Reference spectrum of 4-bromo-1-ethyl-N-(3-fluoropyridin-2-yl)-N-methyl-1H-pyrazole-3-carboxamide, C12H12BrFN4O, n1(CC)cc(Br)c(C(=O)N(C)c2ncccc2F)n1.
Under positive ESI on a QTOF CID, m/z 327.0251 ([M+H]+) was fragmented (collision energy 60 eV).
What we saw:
large, over 30% | 172.935 [C4H2BrN2O+]
medium, 5 to 30% | 116.934, 117.929, 200.967 [C6H6BrN2O+]
CCS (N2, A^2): 161.5
